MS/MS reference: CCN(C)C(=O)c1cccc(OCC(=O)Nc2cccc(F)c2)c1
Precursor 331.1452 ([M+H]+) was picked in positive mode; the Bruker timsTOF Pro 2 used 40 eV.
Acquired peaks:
77.039 ... 0.16
79.055 ... 0.19
86.061 ... 0.25
105.034 ... 0.52
107.050 ... 0.34
110.054 ... 0.12
121.029 ... 1.00
124.057 ... 0.38
133.029 ... 0.19
135.045 ... 0.18
152.051 ... 0.14
161.024 ... 0.21
164.072 ... 0.44
164.108 ... 0.60
180.103 ... 0.25
186.072 ... 0.26
192.103 ... 0.35
198.072 ... 0.40
226.068 ... 0.28
272.073 ... 0.64
Collision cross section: 176.5
